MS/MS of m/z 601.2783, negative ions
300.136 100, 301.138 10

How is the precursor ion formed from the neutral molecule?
[2M-H]-
Uncharged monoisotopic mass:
301.1426
What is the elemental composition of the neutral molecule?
C16H19N3O3
MS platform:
Bruker timsTOF Pro 2
Collision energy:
20 eV
CCS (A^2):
241.6
